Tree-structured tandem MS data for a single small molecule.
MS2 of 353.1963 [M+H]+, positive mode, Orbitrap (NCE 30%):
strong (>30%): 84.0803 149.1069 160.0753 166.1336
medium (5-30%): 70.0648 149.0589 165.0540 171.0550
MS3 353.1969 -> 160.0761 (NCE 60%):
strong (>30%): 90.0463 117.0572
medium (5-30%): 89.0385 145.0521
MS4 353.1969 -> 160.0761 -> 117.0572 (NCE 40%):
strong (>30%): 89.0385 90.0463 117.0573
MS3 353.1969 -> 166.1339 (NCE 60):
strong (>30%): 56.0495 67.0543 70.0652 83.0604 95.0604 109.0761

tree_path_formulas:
C20H25N4O2+ -(C10H15N3O)-> C10H10NO+ -(C2H3O)-> C8H7N+
C20H25N4O2+ -(C11H9NO2)-> C9H16N3+
{"formula": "C20H24N4O2", "smiles": "COc1ccc2[nH]cc(CC(=O)N3CCCCC3c3ccnn3C)c2c1"}
